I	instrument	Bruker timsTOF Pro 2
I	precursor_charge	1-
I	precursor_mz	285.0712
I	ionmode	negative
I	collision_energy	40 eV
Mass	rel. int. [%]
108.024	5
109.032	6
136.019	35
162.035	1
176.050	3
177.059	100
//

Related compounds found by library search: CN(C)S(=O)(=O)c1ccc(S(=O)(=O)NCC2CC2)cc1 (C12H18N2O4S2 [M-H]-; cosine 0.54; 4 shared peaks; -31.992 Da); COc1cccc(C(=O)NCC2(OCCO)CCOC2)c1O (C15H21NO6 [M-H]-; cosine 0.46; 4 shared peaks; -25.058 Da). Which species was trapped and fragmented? [M-H]-. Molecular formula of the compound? C12H15FN2O3S. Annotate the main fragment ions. 108.024 C6H3FN-. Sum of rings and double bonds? 6. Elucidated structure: CN(C)S(=O)(=O)c1cc(NC(=O)C2CC2)ccc1F.
